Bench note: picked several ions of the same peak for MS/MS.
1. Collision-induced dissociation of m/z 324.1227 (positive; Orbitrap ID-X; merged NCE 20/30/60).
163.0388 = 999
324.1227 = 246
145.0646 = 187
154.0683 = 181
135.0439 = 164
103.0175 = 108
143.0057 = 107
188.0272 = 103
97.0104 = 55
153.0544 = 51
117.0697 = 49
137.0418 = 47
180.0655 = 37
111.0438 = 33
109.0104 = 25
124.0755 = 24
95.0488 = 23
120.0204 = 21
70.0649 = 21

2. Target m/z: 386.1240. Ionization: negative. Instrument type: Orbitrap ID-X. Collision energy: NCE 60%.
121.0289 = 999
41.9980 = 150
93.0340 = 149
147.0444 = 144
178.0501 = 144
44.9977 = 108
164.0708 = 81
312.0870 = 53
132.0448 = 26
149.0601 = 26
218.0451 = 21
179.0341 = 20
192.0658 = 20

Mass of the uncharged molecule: 341.1260 from 324.1227 as [M+H-H2O]+; 341.1258 from 386.1240 as [M+HCOO]-.
{"formula": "C19H19NO5", "fragments": "from the [M+H-H2O]+ precursor, 163.0388 C9H7O3+; 145.0646 C10H9O+; 135.0439 C8H7O2+; 117.0697 C9H9+; 103.0175 C7H3O+", "smiles": "COC(=O)c1ccc(C(=O)NCC2(O)CCOc3ccccc32)cc1"}
